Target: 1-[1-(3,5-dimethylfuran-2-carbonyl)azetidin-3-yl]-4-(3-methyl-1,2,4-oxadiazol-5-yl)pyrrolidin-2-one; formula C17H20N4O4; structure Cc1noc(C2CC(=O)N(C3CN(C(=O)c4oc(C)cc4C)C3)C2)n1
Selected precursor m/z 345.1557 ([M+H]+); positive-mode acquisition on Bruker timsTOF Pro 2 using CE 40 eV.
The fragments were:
dominant (30-100%): [123.0446 [C7H7O2+]]
intermediate (5-30%): [140.0711 [C7H10NO2+], 122.0606 [C7H8NO+], 224.1038, 94.0657 [C6H8N+]]
minor (0-5%): [206.0931 [C10H12N3O2+], 151.0510 [C7H7N2O2+], 180.0773 [C8H10N3O2+]]
Collision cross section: 182.7
